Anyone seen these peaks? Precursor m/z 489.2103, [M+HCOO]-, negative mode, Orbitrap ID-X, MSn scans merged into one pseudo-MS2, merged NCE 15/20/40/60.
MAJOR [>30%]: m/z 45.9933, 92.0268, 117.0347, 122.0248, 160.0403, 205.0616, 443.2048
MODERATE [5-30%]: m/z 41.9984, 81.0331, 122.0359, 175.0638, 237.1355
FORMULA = C21H28N6O5
DIAGNOSTIC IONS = 41.9984 = cyanate
GROUPS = amide, nitro, urea, benzene ring, morpholine, pyrazole
SMILES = C(=O)(Cn1cc(NC(=O)NC(CC)c2cccc([N+](=O)[O-])c2)cn1)N1CC(C)OC(C)C1
